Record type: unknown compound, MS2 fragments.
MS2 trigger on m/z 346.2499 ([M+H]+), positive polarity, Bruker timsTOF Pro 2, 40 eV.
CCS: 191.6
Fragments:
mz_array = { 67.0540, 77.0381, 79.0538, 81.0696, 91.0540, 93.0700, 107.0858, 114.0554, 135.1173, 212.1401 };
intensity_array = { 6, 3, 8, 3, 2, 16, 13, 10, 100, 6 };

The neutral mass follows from [M+H]+ as 346.2499 - 1.0073 = 345.2426 Da.
14 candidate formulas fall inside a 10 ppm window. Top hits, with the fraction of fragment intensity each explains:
C17H32FN3O3 -0.4 ppm, 97%
C20H31N3O2 +2.9 ppm, 100%
C13H28FN9O +7.4 ppm, 100%
Parsimony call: C20H31N3O2 (+2.9 ppm, RDBE 7) beats C13H28FN9O, which covers the fragments equally but needs more heteroatom kinds.
With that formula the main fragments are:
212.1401 C10H18N3O2+, loss of C10H14
135.1173 C10H15+, loss of C10H17N3O2
107.0858 C8H11+, loss of C12H21N3O2
93.0700 C7H9+, loss of C13H23N3O2
79.0538 C6H7+, loss of C14H25N3O2
These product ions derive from C1C2CC3CC(C2)C(N(C)C(=O)CCc2nc(C(C)(C)C)no2)C1C3, molecular formula C20H31N3O2.
